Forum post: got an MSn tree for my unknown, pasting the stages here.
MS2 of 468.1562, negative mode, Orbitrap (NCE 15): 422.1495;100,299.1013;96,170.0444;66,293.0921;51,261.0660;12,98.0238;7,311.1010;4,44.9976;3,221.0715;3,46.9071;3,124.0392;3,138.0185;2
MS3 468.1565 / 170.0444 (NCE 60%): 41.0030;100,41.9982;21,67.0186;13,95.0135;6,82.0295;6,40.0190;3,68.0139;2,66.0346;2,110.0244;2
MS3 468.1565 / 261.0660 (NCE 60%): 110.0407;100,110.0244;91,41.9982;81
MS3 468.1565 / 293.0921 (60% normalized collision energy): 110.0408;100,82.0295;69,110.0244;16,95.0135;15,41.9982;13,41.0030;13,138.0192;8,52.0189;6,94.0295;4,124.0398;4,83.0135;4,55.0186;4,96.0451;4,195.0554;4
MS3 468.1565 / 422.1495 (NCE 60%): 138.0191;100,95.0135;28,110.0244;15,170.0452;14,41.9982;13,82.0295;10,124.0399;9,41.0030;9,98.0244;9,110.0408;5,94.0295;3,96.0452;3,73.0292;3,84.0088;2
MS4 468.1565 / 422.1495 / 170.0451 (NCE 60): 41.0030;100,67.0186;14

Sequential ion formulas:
C24H23FN3O6-, minus C8H14FNO4 gives C16H9N2O2-
C24H23FN3O6-, minus C7H10FNO3 gives C17H13N2O3-
C24H23FN3O6-, minus CH2O2 gives C23H21FN3O4-, minus C16H13FN2 gives C7H8NO4-
How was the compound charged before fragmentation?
[M+HCOO]-
Give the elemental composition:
C23H22FN3O4
Classification:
Hybrid peptides
Which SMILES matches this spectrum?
COC(=O)C(Cc1c[nH]c2ccccc12)NC(=O)C1CC(=O)N(c2ccccc2F)C1
Proposed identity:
EiM08-09419
